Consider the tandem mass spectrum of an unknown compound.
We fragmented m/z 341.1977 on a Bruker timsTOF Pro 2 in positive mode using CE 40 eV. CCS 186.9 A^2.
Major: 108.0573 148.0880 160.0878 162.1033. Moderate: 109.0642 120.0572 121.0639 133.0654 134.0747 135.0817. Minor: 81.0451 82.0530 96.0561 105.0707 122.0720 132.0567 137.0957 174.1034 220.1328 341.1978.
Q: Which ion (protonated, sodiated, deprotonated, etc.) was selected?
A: [M+H]+
Q: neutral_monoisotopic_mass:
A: 340.1899
Q: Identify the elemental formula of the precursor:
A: C19H25N4O2+
Q: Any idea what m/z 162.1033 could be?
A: C9H12N3+
Q: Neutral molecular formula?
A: C19H24N4O2
Q: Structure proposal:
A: Cc1cccc(C)c1OCC(=O)NCC1CCCN1c1cccnn1
